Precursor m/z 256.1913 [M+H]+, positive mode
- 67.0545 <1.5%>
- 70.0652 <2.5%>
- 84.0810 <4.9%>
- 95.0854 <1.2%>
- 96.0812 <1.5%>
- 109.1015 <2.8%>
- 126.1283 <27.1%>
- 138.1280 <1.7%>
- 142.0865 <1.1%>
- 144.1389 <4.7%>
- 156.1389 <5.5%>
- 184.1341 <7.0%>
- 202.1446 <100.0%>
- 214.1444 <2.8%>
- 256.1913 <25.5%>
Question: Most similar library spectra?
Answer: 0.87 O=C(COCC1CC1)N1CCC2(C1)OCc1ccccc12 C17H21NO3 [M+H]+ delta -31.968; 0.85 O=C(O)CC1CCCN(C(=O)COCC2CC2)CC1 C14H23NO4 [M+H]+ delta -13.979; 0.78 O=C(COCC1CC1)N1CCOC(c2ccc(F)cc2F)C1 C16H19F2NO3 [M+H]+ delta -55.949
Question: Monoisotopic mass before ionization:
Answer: 255.1834
Question: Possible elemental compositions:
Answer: C14H25NO3 (+2.3 ppm), C12H22FN5 (-7.4 ppm), C7H22FN7O2 (+8.3 ppm)
Question: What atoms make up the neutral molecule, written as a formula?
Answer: C14H25NO3
Question: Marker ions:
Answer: 70.0652 = pyrrolinium (proline/pyrrolidine immonium)
Question: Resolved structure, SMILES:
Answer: CC(C)C1(CO)CCN(C(=O)COCC2CC2)C1
Question: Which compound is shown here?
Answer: 2-(cyclopropylmethoxy)-1-[3-(hydroxymethyl)-3-(propan-2-yl)pyrrolidin-1-yl]ethan-1-one
Question: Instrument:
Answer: Bruker timsTOF Pro 2
Question: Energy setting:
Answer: 20/40/60 eV combined
Question: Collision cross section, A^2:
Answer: 160.8
